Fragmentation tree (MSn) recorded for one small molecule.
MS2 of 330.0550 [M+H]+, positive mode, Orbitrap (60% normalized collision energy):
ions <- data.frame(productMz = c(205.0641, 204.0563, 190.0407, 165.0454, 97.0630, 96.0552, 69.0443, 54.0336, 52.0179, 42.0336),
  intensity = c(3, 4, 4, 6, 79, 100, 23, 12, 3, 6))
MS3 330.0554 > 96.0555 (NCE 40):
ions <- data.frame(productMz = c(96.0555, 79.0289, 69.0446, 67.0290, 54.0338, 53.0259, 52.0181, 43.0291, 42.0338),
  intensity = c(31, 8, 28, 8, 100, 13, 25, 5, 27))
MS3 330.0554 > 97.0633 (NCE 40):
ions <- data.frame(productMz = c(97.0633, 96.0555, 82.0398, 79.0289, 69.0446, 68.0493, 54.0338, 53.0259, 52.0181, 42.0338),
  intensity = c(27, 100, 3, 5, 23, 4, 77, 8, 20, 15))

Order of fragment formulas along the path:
C12H13FN3O5S+ -(C8H7FO5S)-> C4H6N3+
C12H13FN3O5S+ -(C8H6FO5S)-> C4H7N3+
formula	C12H12FN3O5S
smiles	Cn1ccc(NS(=O)(=O)c2ccc(OCC(=O)O)c(F)c2)n1
